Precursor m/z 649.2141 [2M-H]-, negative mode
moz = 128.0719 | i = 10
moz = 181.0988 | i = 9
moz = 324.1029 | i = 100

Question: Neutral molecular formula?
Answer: C14H19N3O4S
Question: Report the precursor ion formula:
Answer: C28H37N6O8S2-
Question: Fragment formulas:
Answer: 181.0988 C9H13N2O2-; 128.0719 C6H10NO2-
Question: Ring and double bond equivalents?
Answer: 7
Question: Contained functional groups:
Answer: carboxylic acid, amide, piperidine, thiazole
Question: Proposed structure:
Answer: CN(CC(=O)N1CCCC(C(=O)O)C1)C(=O)c1scnc1C
Question: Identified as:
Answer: 1-{2-[N-methyl-1-(4-methyl-1,3-thiazol-5-yl)formamido]acetyl}piperidine-3-carboxylic acid
Question: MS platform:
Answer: Bruker timsTOF Pro 2
Question: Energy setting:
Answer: 40 eV
Question: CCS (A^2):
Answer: 245.2
